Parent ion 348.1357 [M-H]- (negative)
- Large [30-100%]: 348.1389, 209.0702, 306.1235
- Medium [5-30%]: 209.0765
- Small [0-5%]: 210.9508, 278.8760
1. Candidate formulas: C20H19N3O3 (+1.0 ppm), C13H19N9OS (-1.0 ppm), C10H25F2N5O2S2 (+3.4 ppm), C20H22ClF2N (+6.0 ppm); 65 CHNOPSFCl formulas within 10 ppm
2. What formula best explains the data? C20H19N3O3
3. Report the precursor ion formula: C20H18N3O3-
4. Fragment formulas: 306.1235 C18H16N3O2-; 209.0702 C13H9N2O-
5. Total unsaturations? 13
6. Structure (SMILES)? CC(=O)N1CCCC1C(=O)Nc1ccc(-c2nc3ccccc3o2)cc1
7. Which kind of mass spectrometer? Bruker timsTOF Pro 2
8. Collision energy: stepped 20/40/60 eV
9. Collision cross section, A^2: 214.9
